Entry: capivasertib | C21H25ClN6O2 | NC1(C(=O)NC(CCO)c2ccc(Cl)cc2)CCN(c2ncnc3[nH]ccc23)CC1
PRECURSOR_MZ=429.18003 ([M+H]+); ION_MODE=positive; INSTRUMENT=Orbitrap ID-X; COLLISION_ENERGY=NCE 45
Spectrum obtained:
major [30-100%]: 98.06003 [C5H8NO+], 125.01530 [C7H6Cl+], 135.06659 [C6H7N4+]. moderate [5-30%]: 82.06512 [C5H8N+], 139.03102 [C8H8Cl+], 147.06665 [C7H7N4+], 151.03105 [C9H8Cl+], 215.09328 [C11H11N4O+]. minor [0-5%]: 169.04179 [C9H10ClO+], 199.09816 [C11H11N4+], 227.09326 [C12H11N4O+], 244.11990 [C12H14N5O+], 261.14615 [C12H17N6O+], 266.09479 [C14H17ClNO2+].
